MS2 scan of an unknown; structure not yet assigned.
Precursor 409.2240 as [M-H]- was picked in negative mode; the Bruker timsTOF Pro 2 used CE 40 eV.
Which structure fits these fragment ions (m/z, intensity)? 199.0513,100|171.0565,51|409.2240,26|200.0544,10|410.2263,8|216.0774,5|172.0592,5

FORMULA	C23H30N4O3
SMILES	O=C(CCc1nc2ccccc2c(=O)[nH]1)N1CCC(C(=O)N2CCCCCC2)CC1
